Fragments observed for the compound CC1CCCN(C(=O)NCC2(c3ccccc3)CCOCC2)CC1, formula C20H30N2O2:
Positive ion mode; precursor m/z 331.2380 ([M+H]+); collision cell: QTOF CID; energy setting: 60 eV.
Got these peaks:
big peaks [> 30 %]: 69.0705 [C5H9+] 84.0811 [C5H10N+] 95.0860 [C7H11+] 98.0971 [C6H12N+] 112.1130 [C7H14N+] | mid-size peaks [5–30 %]: 91.0549 [C7H7+] 97.1012 [C7H13+] 114.1284 [C7H16N+]
